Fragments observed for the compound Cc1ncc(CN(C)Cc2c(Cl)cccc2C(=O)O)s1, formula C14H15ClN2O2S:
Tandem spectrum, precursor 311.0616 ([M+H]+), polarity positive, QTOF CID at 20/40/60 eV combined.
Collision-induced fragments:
> 30 %: 112.022
5–30 %: 70.996 169.006 182.038 200.048 311.062
≤ 5 %: 130.033 180.022 198.032
